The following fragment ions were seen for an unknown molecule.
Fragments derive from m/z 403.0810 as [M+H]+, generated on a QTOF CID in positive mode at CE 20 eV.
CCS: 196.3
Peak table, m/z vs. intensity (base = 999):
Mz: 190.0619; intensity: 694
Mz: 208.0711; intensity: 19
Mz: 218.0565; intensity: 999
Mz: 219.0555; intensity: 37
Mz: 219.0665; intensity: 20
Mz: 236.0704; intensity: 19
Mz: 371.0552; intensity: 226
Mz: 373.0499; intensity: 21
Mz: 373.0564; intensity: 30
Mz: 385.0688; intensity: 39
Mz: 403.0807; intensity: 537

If [M+H]+ is correct, the neutral compound is 403.0810 - 1.0073 = 402.0737 Da.
Taking C18H15ClN4O5 from the 242 candidates at 10 ppm (+1.6 ppm error, RDBE 13).
Fragment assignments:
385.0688 C18H14ClN4O4+, loss of water (H2O)
371.0552 C17H12ClN4O4+, loss of methanol (CH4O)
218.0565 C10H8N3O3+, loss of C8H8ClNO2
190.0619 C9H8N3O2+, loss of C9H8ClNO3
Proposed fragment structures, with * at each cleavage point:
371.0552 *C(=O)c1ccc(Cl)c(NC(=O)c2ccc3c(=O)n(C)c(=O)n(C)c3n2)c1
218.0565 *C(=O)c1ccc2c(=O)n(C)c(=O)n(C)c2n1
190.0619 *c1ccc2c(=O)n(C)c(=O)n(C)c2n1
Best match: COC(=O)c1ccc(Cl)c(NC(=O)c2ccc3c(=O)n(C)c(=O)n(C)c3n2)c1 [C18H15ClN4O5]
